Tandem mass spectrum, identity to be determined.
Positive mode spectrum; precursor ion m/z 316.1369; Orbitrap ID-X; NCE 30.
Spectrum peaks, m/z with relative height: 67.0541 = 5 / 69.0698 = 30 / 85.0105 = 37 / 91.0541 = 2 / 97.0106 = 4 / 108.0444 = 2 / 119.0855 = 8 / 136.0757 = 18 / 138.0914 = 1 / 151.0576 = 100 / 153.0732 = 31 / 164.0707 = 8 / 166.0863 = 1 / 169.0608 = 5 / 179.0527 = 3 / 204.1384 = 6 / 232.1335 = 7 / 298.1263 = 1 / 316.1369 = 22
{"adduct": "[M+H]+", "formula": "C18H21NO2S", "groups": "amide; benzene ring; thiophene", "smiles": "CCOc1ccc(NC(=O)C2(c3cccs3)CCCC2)cc1"}
